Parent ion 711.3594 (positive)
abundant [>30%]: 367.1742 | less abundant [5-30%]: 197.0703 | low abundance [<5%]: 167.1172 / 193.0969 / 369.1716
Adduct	[2M+Na]+
Formula	C18H24N4O3
Precursor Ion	C36H48N8NaO6+
Smiles	CCC(C)NC(=O)CCNC(=O)NCc1cc(-c2ccccc2)no1
Instrument	Bruker timsTOF Pro 2
Collision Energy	20/40/60 eV combined
Ccs	261.6
